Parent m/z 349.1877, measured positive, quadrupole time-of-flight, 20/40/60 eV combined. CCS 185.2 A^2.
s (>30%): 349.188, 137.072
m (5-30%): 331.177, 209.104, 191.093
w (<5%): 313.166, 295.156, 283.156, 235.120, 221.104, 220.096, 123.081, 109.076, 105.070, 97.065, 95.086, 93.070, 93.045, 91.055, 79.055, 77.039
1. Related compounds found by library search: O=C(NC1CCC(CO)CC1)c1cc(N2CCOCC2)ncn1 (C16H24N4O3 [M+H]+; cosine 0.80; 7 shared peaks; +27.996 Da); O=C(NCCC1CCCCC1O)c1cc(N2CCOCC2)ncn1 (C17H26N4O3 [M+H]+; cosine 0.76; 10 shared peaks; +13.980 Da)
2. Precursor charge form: [M+H]+
3. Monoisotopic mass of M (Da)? 348.1798
4. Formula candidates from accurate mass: C17H24N4O4 (+1.9 ppm), C12H22F2N8O2 (-8.5 ppm), C17H29FO4S (+9.7 ppm); 39 CHNOPSFCl formulas within 10 ppm
5. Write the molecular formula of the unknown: C17H24N4O4
6. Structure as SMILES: O=C(NC1CC(O)C12CCOCC2)c1cc(N2CCOCC2)ncn1
